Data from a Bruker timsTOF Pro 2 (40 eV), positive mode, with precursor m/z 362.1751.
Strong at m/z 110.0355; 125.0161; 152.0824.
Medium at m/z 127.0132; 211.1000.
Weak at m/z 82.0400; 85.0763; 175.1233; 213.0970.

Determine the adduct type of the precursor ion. [M+H]+. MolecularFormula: C18H24ClN5O. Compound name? 4-[(4-chlorophenyl)methyl]-N-[1-(propan-2-yl)-1H-pyrazol-3-yl]piperazine-1-carboxamide. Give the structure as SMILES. CC(C)n1ccc(NC(=O)N2CCN(Cc3ccc(Cl)cc3)CC2)n1.
